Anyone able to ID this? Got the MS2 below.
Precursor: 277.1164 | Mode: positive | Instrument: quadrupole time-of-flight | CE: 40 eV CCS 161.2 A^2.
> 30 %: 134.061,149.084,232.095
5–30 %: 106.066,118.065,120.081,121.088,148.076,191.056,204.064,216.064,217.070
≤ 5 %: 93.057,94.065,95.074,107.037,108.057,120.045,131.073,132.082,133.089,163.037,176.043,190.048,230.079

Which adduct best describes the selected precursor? [M+H]+
So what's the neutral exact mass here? 276.1086
What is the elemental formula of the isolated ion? C12H16F3N2O2+
Write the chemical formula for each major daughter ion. 232.095 C11H13F3NO+, 134.061 C8H8NO+, 106.066 C7H8N+
Fragment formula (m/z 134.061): C8H8NO+
Losses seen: CH3NO (formamide (or NH3 + CO)) to 232.095
From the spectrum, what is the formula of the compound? C12H15F3N2O2
Calculate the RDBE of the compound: 5
Groups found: amide; aniline nitrogen; benzene ring; trifluoromethyl
Structure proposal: CCC(Nc1cccc(OCC(F)(F)F)c1)C(N)=O
Common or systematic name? 2-{[3-(2,2,2-trifluoroethoxy)phenyl]amino}butanamide
